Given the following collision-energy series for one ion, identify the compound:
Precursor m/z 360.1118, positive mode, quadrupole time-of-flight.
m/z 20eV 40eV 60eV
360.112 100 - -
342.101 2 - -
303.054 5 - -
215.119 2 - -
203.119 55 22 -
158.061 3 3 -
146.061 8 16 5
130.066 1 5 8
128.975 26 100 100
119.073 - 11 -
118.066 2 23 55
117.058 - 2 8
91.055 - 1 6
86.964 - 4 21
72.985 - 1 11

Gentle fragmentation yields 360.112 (C18H19ClN3O3+) as the main ion, while stronger fragmentation makes 128.975 (C5H2ClO2+) the main ion.
Which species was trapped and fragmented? [M+H]+. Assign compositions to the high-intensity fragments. 203.119 C12H15N2O+, 146.061 C9H8NO+, 128.975 C5H2ClO2+, 119.073 C8H9N+, 118.066 C8H8N+, 72.985 C3H2Cl+. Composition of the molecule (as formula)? C18H18ClN3O3. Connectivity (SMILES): O=C(NCC1CC(=O)N(C2CC2)C1c1cccnc1)c1ccoc1Cl. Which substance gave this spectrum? 2-chloro-N-{[(2R,3S)-1-cyclopropyl-5-oxo-2-(pyridin-3-yl)pyrrolidin-3-yl]methyl}furan-3-carboxamide.
